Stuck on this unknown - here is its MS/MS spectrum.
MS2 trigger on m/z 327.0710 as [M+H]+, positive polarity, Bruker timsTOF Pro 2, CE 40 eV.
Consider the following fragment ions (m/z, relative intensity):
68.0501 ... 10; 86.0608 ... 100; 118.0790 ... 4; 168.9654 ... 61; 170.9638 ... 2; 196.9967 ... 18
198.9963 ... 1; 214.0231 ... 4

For [M+H]+ the neutral molecule weighs 327.0710 - 1.0073 = 326.0637.
The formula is C14H19BrN2O2 (+2.2 ppm, RDBE 6).
Proposed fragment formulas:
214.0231 C9H13BrN+, loss of C5H7NO2
196.9967 C9H10Br+, loss of C5H10N2O2
168.9654 C7H6Br+, loss of C7H14N2O2
118.0790 C9H10+, loss of C5H10BrN2O2
86.0608 C4H8NO+, loss of C10H12BrNO
68.0501 C4H6N+, loss of C10H14BrNO2
Verdict: CC(Cc1cccc(Br)c1)NC(=O)C1CC(O)CN1 (formula C14H19BrN2O2).
A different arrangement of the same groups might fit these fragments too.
